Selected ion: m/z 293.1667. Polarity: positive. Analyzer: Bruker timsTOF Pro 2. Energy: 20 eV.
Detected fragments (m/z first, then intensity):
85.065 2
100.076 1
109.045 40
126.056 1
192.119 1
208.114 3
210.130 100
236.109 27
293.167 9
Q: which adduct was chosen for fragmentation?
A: [M+H]+
Q: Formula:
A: C16H21FN2O2
Q: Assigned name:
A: 3-cyclopropyl-1-[(3-fluorophenyl)methyl]-1-[(oxolan-2-yl)methyl]urea
Q: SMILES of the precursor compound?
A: C1(NC(=O)N(Cc2cccc(F)c2)CC2CCCO2)CC1
